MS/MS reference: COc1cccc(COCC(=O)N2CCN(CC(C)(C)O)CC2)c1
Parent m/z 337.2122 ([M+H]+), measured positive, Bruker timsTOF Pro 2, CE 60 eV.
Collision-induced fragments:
m/z	121.065	106.042	91.054	83.060	78.046	77.039	65.039
RelativeIntensity	0.96	0.14	1.00	0.03	0.20	0.28	0.08
Collision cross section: 175.9
